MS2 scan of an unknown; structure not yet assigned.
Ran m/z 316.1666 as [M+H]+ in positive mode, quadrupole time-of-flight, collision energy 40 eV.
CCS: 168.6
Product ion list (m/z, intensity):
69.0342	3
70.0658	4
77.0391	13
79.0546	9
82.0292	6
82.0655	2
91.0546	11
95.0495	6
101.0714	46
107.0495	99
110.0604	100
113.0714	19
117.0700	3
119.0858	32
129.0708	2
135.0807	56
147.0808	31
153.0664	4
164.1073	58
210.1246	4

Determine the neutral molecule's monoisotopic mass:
315.1583
Give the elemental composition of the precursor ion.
C17H22N3O3+
Assign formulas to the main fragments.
164.1073 C10H14NO+; 147.0808 C10H11O+; 135.0807 C9H11O+; 119.0858 C9H11+; 113.0714 C5H9N2O+; 110.0604 C6H8NO+; 107.0495 C7H7O+; 101.0714 C4H9N2O+
Composition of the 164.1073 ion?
C10H14NO+
For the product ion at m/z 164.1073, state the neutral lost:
C7H8N2O2
Which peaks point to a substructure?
91.0546 = benzyl/tropylium; 77.0391 = phenyl
Formula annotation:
C17H21N3O3
What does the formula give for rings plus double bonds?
9
What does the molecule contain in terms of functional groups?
urea; benzene ring
In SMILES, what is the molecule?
Cc1cc(CCNC(=O)N2Cc3ccccc3OCC2C)on1
